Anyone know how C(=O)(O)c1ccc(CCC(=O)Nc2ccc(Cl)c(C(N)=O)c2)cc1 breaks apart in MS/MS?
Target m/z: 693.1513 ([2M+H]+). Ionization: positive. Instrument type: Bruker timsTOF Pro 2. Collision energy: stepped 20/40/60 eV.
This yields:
131.0502;8 (C9H7O+)
329.0696;100 (C17H14ClN2O3+)
330.0525;13 (C17H13ClNO4+)
Collision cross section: 292.2
